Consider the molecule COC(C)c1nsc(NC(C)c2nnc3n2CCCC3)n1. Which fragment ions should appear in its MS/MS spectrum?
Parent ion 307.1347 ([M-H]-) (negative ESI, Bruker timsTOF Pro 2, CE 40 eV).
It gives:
strong (>30%): 122.072 [C6H8N3-] 190.110
medium (5-30%): 67.031
weak (<5%): 95.062
